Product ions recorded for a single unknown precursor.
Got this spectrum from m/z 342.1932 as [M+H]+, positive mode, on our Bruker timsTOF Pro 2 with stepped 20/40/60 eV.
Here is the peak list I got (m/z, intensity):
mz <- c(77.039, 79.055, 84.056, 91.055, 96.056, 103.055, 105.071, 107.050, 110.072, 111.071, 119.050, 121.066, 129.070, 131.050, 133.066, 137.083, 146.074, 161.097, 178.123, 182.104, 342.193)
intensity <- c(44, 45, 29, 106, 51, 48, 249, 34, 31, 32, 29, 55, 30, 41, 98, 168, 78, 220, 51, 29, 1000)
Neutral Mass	341.1852
Precursor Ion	C18H24N5O2+
Fragments	178.123 C11H16NO+; 161.097 C11H13O+; 137.083 C6H9N4+; 133.066 C9H9O+; 121.066 C8H9O+; 105.071 C8H9+; 96.056 C4H6N3+; 91.055 C7H7+
Diagnostic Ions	77.039 = phenyl
Formula	C18H23N5O2
Rdbe	10
Groups	amide; methoxy; secondary amine; benzene ring
Smiles	COc1ccccc1C1(CNC(=O)C2Cn3c(C)nnc3CN2)CC1
Name	N-{[1-(2-methoxyphenyl)cyclopropyl]methyl}-3-methyl-5H,6H,7H,8H-[1,2,4]triazolo[4,3-a]pyrazine-6-carboxamide
